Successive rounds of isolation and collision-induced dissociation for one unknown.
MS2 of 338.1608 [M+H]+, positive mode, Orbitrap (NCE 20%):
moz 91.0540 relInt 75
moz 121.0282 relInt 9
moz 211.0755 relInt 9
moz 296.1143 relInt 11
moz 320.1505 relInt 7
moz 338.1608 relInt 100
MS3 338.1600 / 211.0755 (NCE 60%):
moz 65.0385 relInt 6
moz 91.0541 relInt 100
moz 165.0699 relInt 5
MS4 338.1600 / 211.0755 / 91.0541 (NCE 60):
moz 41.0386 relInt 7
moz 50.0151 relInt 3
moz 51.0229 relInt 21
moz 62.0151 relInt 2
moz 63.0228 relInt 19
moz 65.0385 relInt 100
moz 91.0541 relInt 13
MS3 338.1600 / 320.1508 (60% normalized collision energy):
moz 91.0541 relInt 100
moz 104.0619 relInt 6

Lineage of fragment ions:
C18H20N5O2+, minus C4H9N5 gives C14H11O2+, minus C7H4O2 gives C7H7+
C18H20N5O2+, minus H2O gives C18H18N5O+
Top-ranked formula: C18H19N5O2
Which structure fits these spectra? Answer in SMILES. CCCn1nnc(NC(=O)c2cccc(OCc3ccccc3)c2)n1
